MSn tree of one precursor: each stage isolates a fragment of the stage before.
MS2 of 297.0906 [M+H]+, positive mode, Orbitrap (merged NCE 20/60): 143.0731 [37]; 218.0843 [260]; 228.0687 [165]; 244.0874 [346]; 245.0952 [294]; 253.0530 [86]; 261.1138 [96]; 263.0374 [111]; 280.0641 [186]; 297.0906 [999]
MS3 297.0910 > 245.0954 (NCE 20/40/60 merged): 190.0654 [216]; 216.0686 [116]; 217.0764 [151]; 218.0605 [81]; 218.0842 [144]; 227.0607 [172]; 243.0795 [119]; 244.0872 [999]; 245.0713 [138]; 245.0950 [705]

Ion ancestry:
C16H14ClN4+ -(ClH3N)-> C16H11N3+
formula	C16H13ClN4
smiles	c1cc(Cl)ccc1-c1cc(-c2ccc(N)nc2)cnc1N
